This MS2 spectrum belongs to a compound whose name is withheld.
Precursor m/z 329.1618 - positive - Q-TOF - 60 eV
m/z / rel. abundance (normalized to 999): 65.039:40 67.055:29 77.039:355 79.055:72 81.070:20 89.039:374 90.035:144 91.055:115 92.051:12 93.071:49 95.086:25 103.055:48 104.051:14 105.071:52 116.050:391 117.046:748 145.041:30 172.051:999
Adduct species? [M+H]+. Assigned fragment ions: 172.051 C9H6N3O+, 116.050 C8H6N+, 90.035 C6H4N+, 89.039 C7H5+, 77.039 C6H5+. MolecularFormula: C17H20N4O3. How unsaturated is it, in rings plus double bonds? 10. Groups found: amide; alcohol; benzene ring. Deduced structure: O=C(NC1CC(O)C12CCOCC2)c1cnn(-c2ccccc2)n1.
